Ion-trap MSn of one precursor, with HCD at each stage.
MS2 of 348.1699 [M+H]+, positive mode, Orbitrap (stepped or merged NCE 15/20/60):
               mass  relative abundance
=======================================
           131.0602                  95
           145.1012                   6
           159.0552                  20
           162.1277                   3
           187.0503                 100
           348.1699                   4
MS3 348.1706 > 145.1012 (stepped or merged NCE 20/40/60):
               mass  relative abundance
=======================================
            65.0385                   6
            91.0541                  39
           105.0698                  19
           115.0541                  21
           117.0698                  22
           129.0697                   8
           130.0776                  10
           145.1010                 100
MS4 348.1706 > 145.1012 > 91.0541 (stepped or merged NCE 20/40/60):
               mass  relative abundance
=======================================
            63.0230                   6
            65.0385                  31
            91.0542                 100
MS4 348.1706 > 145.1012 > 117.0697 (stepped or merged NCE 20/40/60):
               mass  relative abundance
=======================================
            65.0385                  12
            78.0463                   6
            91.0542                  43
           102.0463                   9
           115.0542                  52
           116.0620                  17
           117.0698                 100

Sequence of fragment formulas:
C21H22N3O2+ -(C10H9N3O2)-> C11H13+ -(C4H6)-> C7H7+
C21H22N3O2+ -(C10H9N3O2)-> C11H13+ -(C2H4)-> C9H9+
1. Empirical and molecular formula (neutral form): C21H21N3O2
2. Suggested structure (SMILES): CC1(C)CN(C(=O)Cn2c(=O)cnc3ccccc32)C1c1ccccc1
